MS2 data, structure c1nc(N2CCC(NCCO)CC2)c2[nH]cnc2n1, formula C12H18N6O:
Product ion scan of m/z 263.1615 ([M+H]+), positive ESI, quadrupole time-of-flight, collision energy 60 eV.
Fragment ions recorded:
92.025 → 15, 93.033 → 2, 94.041 → 14,
119.036 → 100, 121.052 → 21, 135.056 → 3,
136.063 → 4, 148.063 → 54, 160.062 → 10,
174.079 → 18, 186.078 → 2
CCS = 156.7
